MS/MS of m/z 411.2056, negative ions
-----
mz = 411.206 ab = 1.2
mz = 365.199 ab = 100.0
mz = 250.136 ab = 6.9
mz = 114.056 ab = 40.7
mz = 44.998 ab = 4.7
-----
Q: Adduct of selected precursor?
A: [M+HCOO]-
Q: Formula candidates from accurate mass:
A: C18H27FN4O3 (+1.9 ppm), C15H32Cl2N6 (+2.3 ppm), C18H30N4O2S (-4.2 ppm), C21H26N4O2 (+5.0 ppm); 19 CHNOPSFCl formulas within 5 ppm
Q: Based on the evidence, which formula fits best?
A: C18H27FN4O3
Q: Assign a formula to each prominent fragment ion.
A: 365.199 C18H26FN4O3-; 250.136 C13H17FN3O-; 114.056 C5H8NO2-
Q: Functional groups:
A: amide; alcohol; aniline nitrogen; urea; benzene ring; aryl fluoride
Q: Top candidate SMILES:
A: N(C(=O)Nc1cc(F)ccc1N1CCCN(C(C)=O)CC1)C(C)(C)CO
Q: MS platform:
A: Orbitrap ID-X
Q: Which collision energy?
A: NCE 15%
